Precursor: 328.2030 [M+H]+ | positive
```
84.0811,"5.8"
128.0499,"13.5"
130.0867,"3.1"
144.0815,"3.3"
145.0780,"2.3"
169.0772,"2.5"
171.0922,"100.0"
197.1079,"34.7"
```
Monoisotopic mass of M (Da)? 327.1947
Which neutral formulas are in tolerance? C14H28F3N3S (+0.4 ppm), C19H25N3O2 (+3.2 ppm), C16H29ClF3N (+5.1 ppm), C12H22FN9O (+7.9 ppm); 27 CHNOPSFCl formulas within 10 ppm
Which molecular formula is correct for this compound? C19H25N3O2
Fragmentation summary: 197.1079 C13H13N2+, 171.0922 C11H11N2+, 130.0867 C6H12NO2+, 128.0499 C9H6N+, 84.0811 C5H10N+
Resolved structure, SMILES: CCOC(=O)C(CC)N1CCN(c2ccc3ccccc3n2)CC1
Instrument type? Bruker timsTOF Pro 2
CE: 40 eV
Collision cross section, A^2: 183.8
